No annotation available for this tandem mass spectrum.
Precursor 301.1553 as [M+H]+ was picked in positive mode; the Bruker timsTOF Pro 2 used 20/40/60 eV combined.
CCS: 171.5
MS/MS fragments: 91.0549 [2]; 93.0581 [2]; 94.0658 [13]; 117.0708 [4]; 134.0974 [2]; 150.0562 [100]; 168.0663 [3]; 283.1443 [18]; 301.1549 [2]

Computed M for [M+H]+: 301.1553 - 1.0073 = 300.1480
How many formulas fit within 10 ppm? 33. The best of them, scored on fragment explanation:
C17H20N2O3 +2.1 ppm, 100%
C12H21ClN6O +5.0 ppm, 100%
C11H21N6O2P +5.5 ppm, 100%
Equal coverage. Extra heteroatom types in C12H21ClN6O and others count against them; C17H20N2O3 stands (+2.1 ppm, RDBE 9).
Reading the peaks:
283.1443 C17H19N2O2+, loss of water (H2O)
150.0562 C8H8NO2+, loss of C9H13NO
117.0708 C9H9+, loss of C8H12N2O3
94.0658 C6H8N+, loss of C11H13NO3
Proposed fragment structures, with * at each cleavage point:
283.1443 *C(CNC(=O)c1c(C)cc(C)[nH]c1=O)Cc1ccccc1
150.0562 *C(=O)c1c(C)cc(C)[nH]c1=O
117.0708 *CC(*)Cc1ccccc1
Our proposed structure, C(NC(=O)c1c(C)cc(C)[nH]c1=O)C(O)Cc1ccccc1, matches the formula C17H20N2O3.
